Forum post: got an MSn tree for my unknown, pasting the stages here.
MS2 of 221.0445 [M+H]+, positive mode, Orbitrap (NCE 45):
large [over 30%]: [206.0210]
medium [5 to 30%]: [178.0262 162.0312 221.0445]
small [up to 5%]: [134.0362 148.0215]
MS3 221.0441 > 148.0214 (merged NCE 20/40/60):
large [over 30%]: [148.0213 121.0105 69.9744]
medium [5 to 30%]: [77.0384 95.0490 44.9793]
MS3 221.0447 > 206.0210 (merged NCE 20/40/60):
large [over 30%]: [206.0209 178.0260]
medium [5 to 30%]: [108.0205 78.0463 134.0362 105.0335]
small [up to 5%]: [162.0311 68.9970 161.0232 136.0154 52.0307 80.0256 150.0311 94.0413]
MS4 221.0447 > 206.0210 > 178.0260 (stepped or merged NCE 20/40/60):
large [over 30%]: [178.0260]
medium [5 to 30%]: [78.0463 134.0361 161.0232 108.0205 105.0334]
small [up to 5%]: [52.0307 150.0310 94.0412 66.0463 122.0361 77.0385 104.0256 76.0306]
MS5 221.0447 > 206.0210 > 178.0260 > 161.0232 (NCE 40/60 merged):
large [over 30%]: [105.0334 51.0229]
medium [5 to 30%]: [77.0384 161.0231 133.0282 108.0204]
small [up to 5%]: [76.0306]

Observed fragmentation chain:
C11H9O5+ -(CH3)-> C10H6O5+ -(CO)-> C9H6O4+ -(HO)-> C9H5O3+
1. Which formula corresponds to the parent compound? C11H8O5
2. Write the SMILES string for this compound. c12c(OC)cccc1oc(C(=O)O)cc2=O
3. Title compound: 5-METHOXY-4-OXO-4H-CHROMENE-2-CARBOXYLIC ACID
